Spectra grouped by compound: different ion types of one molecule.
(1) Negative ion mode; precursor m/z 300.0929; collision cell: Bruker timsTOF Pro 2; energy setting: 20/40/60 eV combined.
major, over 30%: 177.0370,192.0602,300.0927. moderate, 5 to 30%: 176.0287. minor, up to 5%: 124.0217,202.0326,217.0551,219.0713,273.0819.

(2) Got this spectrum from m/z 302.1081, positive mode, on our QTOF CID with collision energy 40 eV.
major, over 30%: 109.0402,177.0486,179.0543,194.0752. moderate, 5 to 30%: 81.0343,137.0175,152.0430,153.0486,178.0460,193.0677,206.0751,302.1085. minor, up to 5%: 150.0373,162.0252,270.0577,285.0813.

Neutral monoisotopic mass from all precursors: 301.1002 from 300.0929 as [M-H]-, 301.1008 from 302.1081 as [M+H]+.
FORMULA: C14H15N5OS
FRAGMENTS: from the [M+H]+ precursor, 285.0813 C14H13N4OS+; 206.0751 C10H12N3S+; 194.0752 C9H12N3S+; 177.0486 C9H9N2S+; 109.0402 C5H5N2O+
SMILES: n1c(C)nc(NCc2ccc(=O)[nH]n2)c2cc(CC)sc12
